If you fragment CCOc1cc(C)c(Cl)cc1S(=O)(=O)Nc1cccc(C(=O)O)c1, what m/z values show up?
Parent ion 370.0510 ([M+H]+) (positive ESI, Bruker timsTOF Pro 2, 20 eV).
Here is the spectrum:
Tall (>30%): m/z 120.0450 [C7H6NO+] / 136.0395 [C7H6NO2+] / 152.0357 / 200.0024 [C7H6NO4S+]
Medium (5-30%): m/z 152.0256 / 152.0390 / 188.9745 / 188.9799
Collision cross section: 190.8
